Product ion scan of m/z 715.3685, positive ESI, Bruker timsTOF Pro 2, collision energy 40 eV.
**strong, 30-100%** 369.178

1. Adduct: [2M+Na]+
2. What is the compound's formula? C19H26N2O4
3. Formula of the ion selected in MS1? C38H52N4NaO8+
